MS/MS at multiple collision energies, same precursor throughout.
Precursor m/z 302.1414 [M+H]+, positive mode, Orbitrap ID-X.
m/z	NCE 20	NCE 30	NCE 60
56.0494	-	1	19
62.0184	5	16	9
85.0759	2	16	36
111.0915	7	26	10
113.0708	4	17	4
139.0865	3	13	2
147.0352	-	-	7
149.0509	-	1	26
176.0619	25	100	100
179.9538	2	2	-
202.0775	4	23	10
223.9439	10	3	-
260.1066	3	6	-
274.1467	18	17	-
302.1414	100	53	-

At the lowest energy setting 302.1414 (C15H17FN5O+) is the base peak; at the highest, 176.0619 (C9H7FN3+) is.
FRAGMENTS	274.1467 C14H17FN5+; 202.0775 C11H9FN3+; 176.0619 C9H7FN3+; 149.0509 C8H6FN2+; 139.0865 C7H11N2O+; 113.0708 C5H9N2O+; 111.0915 C6H11N2+; 85.0759 C4H9N2+
FORMULA	C15H16FN5O
SMILES	O=C1CN(C2CN(c3ncnc4ccc(F)cc34)C2)CCN1
